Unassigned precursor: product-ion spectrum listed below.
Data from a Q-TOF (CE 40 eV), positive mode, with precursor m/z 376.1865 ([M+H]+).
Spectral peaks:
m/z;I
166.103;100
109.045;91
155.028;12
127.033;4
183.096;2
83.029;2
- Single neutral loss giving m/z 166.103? C10H14N2OS
- Candidate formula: C20H26FN3OS
- SMILES: CC(C(=O)N(c1nccs1)C1CCCCC1)N(C)Cc1cccc(F)c1
